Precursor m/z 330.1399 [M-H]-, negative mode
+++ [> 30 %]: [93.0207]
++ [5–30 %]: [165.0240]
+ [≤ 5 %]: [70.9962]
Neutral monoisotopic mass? 331.1467. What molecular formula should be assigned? C16H21N5OS. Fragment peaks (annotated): 165.0240 C6H5N4S-. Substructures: amide; thiazole. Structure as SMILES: CC(NC(=O)Cc1csc(-c2nnc[nH]2)n1)C1CC2CCC1C2. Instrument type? Bruker timsTOF Pro 2. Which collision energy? 60 eV. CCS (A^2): 179.3.
